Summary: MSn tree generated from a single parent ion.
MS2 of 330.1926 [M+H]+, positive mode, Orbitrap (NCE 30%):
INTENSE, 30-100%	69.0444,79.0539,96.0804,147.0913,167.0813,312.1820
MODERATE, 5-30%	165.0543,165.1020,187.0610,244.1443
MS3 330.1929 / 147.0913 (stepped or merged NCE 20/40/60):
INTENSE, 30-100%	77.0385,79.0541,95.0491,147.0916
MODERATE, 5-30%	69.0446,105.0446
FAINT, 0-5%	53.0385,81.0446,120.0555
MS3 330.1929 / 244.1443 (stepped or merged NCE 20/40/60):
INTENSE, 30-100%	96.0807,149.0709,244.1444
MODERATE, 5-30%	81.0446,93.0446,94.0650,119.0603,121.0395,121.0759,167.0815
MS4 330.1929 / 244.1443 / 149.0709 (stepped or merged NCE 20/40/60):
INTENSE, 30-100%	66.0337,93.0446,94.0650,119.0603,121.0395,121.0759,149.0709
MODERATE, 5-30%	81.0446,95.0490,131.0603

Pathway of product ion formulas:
C17H24N5O2+, minus C8H13N3O2 gives C9H11N2+
C17H24N5O2+, minus C3H6N2O gives C14H18N3O+, minus C6H9N gives C8H9N2O+
- From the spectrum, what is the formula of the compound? C17H23N5O2
- Putative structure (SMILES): O=C(NC1CC(Cn2cccn2)CC1O)c1[nH]ncc1C1CCC1
